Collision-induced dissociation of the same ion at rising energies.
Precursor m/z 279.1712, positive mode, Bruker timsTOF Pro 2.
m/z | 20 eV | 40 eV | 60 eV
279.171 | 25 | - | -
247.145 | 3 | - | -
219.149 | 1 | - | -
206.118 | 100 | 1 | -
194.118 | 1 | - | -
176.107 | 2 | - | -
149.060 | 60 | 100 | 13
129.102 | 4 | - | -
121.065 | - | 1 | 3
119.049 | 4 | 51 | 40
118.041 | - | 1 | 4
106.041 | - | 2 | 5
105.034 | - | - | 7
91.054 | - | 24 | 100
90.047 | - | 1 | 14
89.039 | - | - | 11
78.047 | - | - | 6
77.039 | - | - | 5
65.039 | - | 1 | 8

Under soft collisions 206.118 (C12H16NO2+) leads; under hard collisions 91.054 (C7H7+) leads.
Question: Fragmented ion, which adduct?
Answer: [M+H]+
Question: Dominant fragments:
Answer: 206.118 C12H16NO2+; 149.060 C9H9O2+; 119.049 C8H7O+; 91.054 C7H7+; 90.047 C7H6+; 89.039 C7H5+
Question: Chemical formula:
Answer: C15H22N2O3
Question: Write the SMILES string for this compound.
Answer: CCNC(=O)CN(CC)Cc1cccc(C(=O)OC)c1
Question: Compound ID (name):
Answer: methyl 3-({ethyl[(ethylcarbamoyl)methyl]amino}methyl)benzoate
